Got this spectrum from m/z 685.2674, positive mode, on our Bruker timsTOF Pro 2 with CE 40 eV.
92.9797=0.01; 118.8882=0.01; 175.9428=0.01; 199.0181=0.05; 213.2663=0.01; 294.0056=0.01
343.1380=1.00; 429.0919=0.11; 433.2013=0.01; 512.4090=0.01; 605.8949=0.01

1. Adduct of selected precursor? [2M+H]+
2. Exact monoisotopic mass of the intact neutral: 342.1304
3. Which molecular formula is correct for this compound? C15H17F3N4O2
4. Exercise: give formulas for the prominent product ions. 343.1380 C15H18F3N4O2+
5. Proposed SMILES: COc1c(C(=O)N(CC2CC2)CC(F)(F)F)cnc2c1cnn2C
